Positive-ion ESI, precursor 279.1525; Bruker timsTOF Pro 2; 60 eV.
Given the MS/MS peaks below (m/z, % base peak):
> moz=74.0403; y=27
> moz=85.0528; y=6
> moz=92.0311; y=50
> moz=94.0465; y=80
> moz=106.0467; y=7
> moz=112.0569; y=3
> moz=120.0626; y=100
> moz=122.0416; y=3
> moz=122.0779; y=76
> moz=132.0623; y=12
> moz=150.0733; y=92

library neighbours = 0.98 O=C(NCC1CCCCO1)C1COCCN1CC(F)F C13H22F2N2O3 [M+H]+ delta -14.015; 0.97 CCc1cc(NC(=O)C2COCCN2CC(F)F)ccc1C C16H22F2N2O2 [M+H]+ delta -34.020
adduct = [M+H]+
candidate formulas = C15H22N2OS (-0.2 ppm), C12H20F2N2O3 (+3.7 ppm), C10H17F3N6 (-5.2 ppm); 16 CHNOPSFCl formulas within 10 ppm
formula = C12H20F2N2O3
precursor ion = C12H21F2N2O3+
rdbe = 3
smiles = CC1(O)CC(NC(=O)C2COCCN2CC(F)F)C1
